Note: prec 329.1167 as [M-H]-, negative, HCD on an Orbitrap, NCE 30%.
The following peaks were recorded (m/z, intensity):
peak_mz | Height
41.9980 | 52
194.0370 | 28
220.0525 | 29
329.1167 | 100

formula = C17H19ClN4O
smiles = Cn1nnc2c1CCC(NC(=O)C1CC1c1ccc(Cl)cc1)C2
